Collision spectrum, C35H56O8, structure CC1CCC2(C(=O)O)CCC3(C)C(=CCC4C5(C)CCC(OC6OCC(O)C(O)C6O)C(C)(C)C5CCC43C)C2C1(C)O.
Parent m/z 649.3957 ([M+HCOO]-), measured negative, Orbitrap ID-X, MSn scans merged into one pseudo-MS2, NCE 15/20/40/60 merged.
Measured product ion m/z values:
[59.013[50] [C2H3O2-]; 83.013[10] [C4H3O2-]; 85.029[10] [C4H5O2-]; 101.024[23] [C4H5O3-]; 131.034[19] [C5H7O4-]; 603.389[100] [C35H55O8-]]
